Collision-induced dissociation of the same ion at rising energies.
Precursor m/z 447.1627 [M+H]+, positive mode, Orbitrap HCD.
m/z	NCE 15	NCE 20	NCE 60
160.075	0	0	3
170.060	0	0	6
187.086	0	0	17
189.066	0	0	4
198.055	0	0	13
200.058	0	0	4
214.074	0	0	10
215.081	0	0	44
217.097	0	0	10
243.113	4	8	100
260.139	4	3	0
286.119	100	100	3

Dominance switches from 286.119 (C15H16N3O3+) to 243.113 (C14H15N2O2+) across the collision energy range.
Formula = C22H21F3N4O3
Smiles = CCOc1ccc(-c2ccc(=O)n(CCNC(=O)Nc3ccc(C(F)(F)F)cc3)n2)cc1
